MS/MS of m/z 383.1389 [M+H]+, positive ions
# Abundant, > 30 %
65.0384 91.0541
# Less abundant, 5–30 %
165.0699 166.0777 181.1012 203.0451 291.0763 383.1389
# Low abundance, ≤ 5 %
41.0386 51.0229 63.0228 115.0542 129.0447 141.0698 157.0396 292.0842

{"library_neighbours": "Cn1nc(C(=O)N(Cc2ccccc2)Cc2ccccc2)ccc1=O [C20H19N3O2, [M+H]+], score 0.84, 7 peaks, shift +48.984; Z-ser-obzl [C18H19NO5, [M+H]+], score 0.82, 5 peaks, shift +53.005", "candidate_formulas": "C11H25F2N2O8P (-0.1 ppm), C24H18N2O3 (-0.3 ppm), C16H20ClFN6O2 (-1.1 ppm), C19H27ClN2S2 (+3.2 ppm), C12H26F3N2O4PS (+3.5 ppm); 67 CHNOPSFCl formulas within 5 ppm", "formula": "C24H18N2O3", "diagnostic_ions": "91.0541 = benzyl/tropylium", "groups": "nitrile, benzene ring, pyridine", "smiles": "N#Cc1c[nH]c2cc(OCc3ccccc3)c(OCc3ccccc3)cc2c1=O", "instrument": "Orbitrap ID-X, MSn scans merged into one pseudo-MS2", "collision_energy": "merged NCE 20/30/40/60"}
